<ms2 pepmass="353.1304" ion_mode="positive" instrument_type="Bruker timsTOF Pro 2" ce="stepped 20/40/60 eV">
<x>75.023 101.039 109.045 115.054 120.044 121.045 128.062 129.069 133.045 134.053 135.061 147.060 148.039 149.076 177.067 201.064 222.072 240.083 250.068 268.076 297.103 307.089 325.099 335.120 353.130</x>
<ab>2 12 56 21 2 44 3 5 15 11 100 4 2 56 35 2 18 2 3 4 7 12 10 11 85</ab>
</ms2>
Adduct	[M+H]+
Fragments	149.076 C10H10F+; 135.061 C9H8F+; 121.045 C8H6F+; 115.054 C9H7+; 109.045 C7H6F+
Formula	C20H17FN2O3
Rdbe	13
Groups	amide; imide; benzene ring; aryl fluoride
Smiles	CN1C(=O)c2ccc(NC(=O)C3(c4cccc(F)c4)CCC3)cc2C1=O
